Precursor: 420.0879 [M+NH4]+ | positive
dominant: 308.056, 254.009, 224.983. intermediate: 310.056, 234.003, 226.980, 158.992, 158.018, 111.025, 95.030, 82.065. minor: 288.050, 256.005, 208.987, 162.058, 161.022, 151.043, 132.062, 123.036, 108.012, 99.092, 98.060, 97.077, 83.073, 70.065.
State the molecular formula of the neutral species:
C13H17F3N2O5S2
Moieties:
sulfonamide; benzene ring; piperidine; trifluoromethyl
Assigned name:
N-{1-[2-(trifluoromethoxy)benzenesulfonyl]piperidin-3-yl}methanesulfonamide
Please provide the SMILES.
CS(=O)(=O)NC1CCCN(S(=O)(=O)c2ccccc2OC(F)(F)F)C1
MS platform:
Bruker timsTOF Pro 2
CE:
40 eV
CCS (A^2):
182.1
